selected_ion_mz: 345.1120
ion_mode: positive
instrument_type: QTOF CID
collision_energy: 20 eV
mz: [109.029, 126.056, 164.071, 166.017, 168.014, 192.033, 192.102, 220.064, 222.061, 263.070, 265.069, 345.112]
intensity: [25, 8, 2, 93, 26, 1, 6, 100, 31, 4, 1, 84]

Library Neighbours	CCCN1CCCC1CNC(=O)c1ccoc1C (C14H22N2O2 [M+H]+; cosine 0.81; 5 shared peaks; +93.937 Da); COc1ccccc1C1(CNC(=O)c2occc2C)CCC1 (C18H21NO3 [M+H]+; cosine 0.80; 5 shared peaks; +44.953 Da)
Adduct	[M+H]+
Candidate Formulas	C22H16O4 (-0.4 ppm), C9H19Cl2FN8O (+1.3 ppm), C17H17ClN4O2 (+2.1 ppm), C16H21ClO6 (+6.0 ppm), C17H22F2OS2 (-9.6 ppm); 92 CHNOPSFCl formulas within 10 ppm
Formula	C17H17ClN4O2
Precursor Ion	C17H18ClN4O2+
Fragments	220.064 C11H11ClN3+, 166.017 C7H5ClN3+, 109.029 C6H5O2+
Smiles	Cc1ccc(C(=O)NC2CCN(c3ncc(C#N)cc3Cl)CC2)o1
